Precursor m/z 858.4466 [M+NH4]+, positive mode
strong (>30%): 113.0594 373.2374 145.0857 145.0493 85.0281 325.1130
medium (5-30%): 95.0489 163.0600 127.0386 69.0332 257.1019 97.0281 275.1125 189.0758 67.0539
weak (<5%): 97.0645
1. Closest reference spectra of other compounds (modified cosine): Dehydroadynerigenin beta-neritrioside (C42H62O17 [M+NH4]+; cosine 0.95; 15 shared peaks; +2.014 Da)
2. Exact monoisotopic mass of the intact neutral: 840.4144
3. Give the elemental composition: C42H64O17
4. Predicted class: Organic oxygen compounds > Organooxygen compounds > Carbohydrates and carbohydrate conjugates
5. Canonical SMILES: C1OC(=O)C=C1C1CCC23CCC4CC(OC5CC(OC)C(OC6OC(COC7OC(CO)C(O)C(O)C7O)C(O)C(O)C6O)C(C)O5)CCC4(C)C2CCC1(C)C3=O
6. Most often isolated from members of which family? Apocynaceae
7. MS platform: Orbitrap ID-X
8. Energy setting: merged NCE 20/30/60
